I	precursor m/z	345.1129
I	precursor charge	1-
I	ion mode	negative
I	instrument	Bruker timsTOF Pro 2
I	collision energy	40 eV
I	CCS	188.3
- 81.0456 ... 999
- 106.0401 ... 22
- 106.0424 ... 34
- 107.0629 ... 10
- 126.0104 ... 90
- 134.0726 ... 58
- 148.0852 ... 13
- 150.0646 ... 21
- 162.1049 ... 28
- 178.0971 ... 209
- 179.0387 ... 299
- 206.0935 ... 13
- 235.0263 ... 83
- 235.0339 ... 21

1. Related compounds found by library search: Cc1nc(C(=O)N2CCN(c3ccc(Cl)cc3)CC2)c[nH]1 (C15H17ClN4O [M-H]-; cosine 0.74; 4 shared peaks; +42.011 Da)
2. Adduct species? [M-H]-
3. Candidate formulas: C12H16F2N6O4 (+0.2 ppm), C17H19ClN4O2 (+1.5 ppm), C15H18N6O2S (-2.9 ppm), C14H22F4O3S (-6.9 ppm), C23H16F2O (+9.4 ppm); 88 CHNOPSFCl formulas within 10 ppm
4. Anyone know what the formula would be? C17H19ClN4O2
5. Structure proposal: CCn1nc(C)cc1C(=O)NC1CCN(c2cccc(Cl)c2)C1=O
